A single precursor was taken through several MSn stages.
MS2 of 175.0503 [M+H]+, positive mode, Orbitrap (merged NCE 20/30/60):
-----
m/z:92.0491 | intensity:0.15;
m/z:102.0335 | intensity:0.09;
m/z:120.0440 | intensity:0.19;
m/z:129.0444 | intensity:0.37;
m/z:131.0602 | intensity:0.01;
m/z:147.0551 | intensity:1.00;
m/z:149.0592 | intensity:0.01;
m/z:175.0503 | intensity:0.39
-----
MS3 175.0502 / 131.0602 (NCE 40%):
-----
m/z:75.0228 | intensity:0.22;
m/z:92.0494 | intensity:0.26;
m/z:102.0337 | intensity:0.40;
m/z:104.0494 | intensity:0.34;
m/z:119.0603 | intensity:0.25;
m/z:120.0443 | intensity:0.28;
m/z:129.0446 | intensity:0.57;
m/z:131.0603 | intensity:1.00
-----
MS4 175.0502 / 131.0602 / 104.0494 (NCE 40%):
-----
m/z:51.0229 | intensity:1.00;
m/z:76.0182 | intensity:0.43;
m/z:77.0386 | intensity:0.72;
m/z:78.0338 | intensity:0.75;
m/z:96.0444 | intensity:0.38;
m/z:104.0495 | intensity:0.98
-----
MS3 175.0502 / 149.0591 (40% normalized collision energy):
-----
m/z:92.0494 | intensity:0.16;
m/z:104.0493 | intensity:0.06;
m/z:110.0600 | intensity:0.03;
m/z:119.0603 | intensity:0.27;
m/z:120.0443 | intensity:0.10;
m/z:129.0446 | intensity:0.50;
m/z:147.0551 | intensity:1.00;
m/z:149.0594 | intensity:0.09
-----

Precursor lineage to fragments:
C9H7N2O2+, minus CO2 gives C8H7N2+, minus CHN gives C7H6N+
1. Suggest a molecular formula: C9H6N2O2
2. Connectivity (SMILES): O=C(O)c1ccc2cccnc2n1
